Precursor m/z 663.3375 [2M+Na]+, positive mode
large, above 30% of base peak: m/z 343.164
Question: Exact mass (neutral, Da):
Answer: 320.1736
Question: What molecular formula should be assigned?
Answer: C17H24N2O4
Question: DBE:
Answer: 7
Question: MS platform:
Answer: Bruker timsTOF Pro 2
Question: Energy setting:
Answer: 20 eV
Question: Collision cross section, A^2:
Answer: 249.3
